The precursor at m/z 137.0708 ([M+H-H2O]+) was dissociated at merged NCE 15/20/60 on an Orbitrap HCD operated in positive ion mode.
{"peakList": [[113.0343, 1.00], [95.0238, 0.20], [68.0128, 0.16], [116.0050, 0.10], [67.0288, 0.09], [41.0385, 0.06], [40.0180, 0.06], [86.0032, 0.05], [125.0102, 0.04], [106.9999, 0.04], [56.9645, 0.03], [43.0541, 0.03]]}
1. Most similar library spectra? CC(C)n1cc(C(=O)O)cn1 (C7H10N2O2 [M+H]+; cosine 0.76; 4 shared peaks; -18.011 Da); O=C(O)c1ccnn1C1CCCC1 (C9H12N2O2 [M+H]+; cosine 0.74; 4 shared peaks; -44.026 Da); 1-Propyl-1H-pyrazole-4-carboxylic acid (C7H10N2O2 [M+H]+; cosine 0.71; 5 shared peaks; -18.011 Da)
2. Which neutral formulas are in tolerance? C7H10N2O2 (-0.9 ppm)
3. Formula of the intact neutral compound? C7H10N2O2
4. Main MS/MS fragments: 95.0238 C4H3N2O+; 67.0288 C3H3N2+; 41.0385 C3H5+
5. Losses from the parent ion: C3H6 (propene) to 95.0238
6. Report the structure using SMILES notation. CC(C)n1cnc(C(=O)O)c1
